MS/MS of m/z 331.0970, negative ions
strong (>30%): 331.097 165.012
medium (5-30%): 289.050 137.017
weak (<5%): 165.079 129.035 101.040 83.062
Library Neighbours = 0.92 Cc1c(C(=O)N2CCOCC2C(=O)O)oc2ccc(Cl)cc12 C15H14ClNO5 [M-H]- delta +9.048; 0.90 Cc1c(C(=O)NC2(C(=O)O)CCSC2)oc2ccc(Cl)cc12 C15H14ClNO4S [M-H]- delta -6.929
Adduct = [M-H]-
Formula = C16H17ClN4O2
Neutral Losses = C3H6 (propene) to 289.050
Groups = amide, benzene ring, furan, aryl chloride
Smiles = Cc1c(C(=O)NCc2nncn2C(C)C)oc2ccc(Cl)cc12
Instrument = Bruker timsTOF Pro 2
Collision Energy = stepped 20/40/60 eV
Ccs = 181.9
